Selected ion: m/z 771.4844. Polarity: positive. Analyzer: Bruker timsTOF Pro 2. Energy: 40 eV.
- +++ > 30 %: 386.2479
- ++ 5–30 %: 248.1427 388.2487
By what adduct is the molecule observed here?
[2M+H]+
Neutral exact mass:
385.2399
Formula:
C19H35N3O3S
Annotated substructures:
amide, sulfonamide, piperazine
Resolved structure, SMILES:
O=C(CCC1CCCCC1)N1CCN(S(=O)(=O)N2CCCCCC2)CC1
